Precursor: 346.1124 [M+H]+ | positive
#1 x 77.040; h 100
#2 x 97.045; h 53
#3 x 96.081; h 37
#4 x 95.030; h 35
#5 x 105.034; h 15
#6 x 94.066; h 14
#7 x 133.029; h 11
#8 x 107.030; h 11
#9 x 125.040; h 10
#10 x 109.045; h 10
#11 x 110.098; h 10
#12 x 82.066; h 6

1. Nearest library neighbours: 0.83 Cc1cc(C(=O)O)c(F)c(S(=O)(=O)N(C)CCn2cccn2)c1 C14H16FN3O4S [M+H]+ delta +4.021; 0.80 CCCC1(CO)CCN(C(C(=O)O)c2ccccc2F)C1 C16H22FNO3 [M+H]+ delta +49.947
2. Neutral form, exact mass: 345.1046
3. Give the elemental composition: C15H20FNO5S
4. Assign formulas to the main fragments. 125.040 C7H6FO+; 110.098 C7H12N+; 109.045 C7H6F+; 107.030 C7H4F+; 105.034 C7H5O+; 97.045 C6H6F+; 96.081 C6H10N+; 95.030 C6H4F+
5. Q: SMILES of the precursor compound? Cc1cc(C(=O)O)c(F)c(S(=O)(=O)N2CC(C)C(C)(CO)C2)c1
6. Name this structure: 2-fluoro-3-{[3-(hydroxymethyl)-3,4-dimethylpyrrolidin-1-yl]sulfonyl}-5-methylbenzoic acid
7. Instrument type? Bruker timsTOF Pro 2
8. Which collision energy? 60 eV
9. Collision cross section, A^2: 173.6
